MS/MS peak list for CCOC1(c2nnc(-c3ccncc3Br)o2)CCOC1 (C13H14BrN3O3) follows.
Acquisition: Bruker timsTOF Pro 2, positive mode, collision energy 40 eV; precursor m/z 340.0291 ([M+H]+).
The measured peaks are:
# Mass	rel. int.	label
87.0456	12	C4H7O2+
93.0678	11
105.0443	16	C6H5N2+
155.9445	100	C5H3BrN+
